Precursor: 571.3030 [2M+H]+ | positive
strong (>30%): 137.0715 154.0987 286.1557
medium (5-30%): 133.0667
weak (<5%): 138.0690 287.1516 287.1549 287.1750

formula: C16H19N3O2
precursor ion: C32H39N6O4+
smiles: CC(C)c1cc(C(=O)NC2c3ccccc3CC2O)n[nH]1
instrument: Bruker timsTOF Pro 2
collision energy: stepped 20/40/60 eV
ccs: 259.5
